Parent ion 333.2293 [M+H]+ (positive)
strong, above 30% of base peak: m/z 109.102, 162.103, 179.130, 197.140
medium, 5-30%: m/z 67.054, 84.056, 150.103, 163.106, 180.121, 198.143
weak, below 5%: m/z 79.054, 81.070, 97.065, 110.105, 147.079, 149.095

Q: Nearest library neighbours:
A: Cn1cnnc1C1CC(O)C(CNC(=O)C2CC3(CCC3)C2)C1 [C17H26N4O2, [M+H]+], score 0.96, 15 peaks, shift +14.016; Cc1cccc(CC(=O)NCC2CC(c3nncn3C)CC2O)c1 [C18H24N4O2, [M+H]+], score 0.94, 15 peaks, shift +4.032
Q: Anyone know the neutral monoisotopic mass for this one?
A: 332.2212
Q: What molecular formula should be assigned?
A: C18H28N4O2
Q: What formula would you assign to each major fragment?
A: 197.140 C9H17N4O+, 179.130 C9H15N4+, 162.103 C9H12N3+
Q: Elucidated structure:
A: Cn1cnnc1C1CC(O)C(CNC(=O)C2CCC3(CC2)CC3)C1
Q: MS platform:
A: Bruker timsTOF Pro 2
Q: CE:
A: 40 eV
Q: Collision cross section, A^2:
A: 186.2
